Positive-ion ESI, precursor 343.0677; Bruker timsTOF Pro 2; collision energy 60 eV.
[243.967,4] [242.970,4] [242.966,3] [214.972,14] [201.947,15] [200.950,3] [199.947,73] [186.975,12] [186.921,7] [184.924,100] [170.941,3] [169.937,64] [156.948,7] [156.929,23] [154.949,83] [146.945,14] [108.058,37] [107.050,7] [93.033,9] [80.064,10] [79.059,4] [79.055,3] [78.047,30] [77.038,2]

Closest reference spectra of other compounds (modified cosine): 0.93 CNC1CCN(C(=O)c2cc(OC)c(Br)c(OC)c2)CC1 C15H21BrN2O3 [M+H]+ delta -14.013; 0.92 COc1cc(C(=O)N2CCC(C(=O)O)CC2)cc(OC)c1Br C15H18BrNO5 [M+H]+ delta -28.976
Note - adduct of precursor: [M+H]+
Calculate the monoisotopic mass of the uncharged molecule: 342.0579
What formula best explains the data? C14H19BrN2O3
Assign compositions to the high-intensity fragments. 199.947 C7H5BrO2+, 169.937 C6H3BrO+, 154.949 C6H4Br+
Precursor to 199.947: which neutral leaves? C7H15N2O
Sum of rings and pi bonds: 6
Proposed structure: COc1cc(C(=O)N2CCCNCC2)cc(OC)c1Br
